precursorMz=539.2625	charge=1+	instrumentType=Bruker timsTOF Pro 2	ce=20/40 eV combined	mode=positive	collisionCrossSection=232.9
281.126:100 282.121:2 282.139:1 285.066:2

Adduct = [2M+Na]+
Formula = C15H18N2O2
Rdbe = 8
